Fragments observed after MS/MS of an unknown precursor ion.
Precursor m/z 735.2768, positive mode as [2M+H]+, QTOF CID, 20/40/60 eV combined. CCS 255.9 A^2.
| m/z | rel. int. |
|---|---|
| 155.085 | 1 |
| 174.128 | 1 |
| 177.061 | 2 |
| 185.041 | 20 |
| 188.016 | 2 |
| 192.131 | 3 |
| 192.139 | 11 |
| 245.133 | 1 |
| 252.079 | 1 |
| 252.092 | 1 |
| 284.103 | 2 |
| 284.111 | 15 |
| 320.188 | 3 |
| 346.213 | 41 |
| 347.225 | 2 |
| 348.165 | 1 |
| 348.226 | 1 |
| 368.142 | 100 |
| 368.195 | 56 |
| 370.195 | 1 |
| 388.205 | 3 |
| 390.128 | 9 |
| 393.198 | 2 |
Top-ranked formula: C17H19F2N3O4
Determine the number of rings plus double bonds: 9
Contained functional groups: amide, methoxy, benzene ring, pyrrolidine, aryl fluoride
What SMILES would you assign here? CCOc1ccc(F)c(C(=O)N2CC(OC)CC2c2nnc(C)o2)c1F
